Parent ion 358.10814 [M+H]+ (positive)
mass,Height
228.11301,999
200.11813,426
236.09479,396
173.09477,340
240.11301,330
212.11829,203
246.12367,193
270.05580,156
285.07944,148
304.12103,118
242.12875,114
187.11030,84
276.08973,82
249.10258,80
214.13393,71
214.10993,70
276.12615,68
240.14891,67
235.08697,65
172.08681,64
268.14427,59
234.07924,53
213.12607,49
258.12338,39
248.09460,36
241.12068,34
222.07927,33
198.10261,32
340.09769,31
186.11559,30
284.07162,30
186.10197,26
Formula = C16H21Cl2N3O2
Fragments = 236.09479 C12H15ClN3+, 228.11301 C13H14N3O+, 200.11813 C12H14N3+
Class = Organoheterocyclic compounds / Benzimidazoles
Smiles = Cn1c(CCCC(=O)O)nc2cc(N(CCCl)CCCl)ccc21
Name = Bendamustine
Instrument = Orbitrap ID-X
Collision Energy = NCE 60
